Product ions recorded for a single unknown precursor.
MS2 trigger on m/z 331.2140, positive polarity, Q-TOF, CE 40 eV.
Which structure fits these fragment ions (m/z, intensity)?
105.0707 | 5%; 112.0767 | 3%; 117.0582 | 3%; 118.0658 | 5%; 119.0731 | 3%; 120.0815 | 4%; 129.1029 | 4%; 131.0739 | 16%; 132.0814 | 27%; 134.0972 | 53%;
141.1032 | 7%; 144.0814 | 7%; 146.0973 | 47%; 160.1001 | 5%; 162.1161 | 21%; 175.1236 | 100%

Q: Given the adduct [M+H]+, what is the neutral mass? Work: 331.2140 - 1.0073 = 330.2067 Da.
Got 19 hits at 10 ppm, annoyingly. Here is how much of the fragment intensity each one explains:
C18H26N4O2 +3.5 ppm, 100%
C11H23FN10O +8.1 ppm, 98%
C23H26N2 -8.7 ppm, 95%
Tie-break: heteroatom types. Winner C18H26N4O2 (+3.5 ppm, RDBE 8); runner-up C11H23FN10O needs more element kinds.
Annotated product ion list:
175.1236 C11H15N2+, loss of C7H12N2O2
162.1161 C10H14N2+, loss of C8H13N2O2
146.0973 C10H12N+, loss of C8H15N3O2
134.0972 C9H12N+, loss of C9H15N3O2
132.0814 C9H10N+, loss of C9H17N3O2
Candidate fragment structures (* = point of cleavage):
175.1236 *CN1CCN(C)c2ccccc2C1
162.1161 *N1CCN(C)c2ccccc2C1
146.0973 *CCN(C)c1ccccc1C*
Compound: 1-[2-(1-methyl-2,3,4,5-tetrahydro-1H-1,4-benzodiazepin-4-yl)acetyl]piperidine-3-carboxamide. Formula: C18H26N4O2. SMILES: N1(C(=O)CN2CCN(C)c3ccccc3C2)CCCC(C(N)=O)C1.
Closely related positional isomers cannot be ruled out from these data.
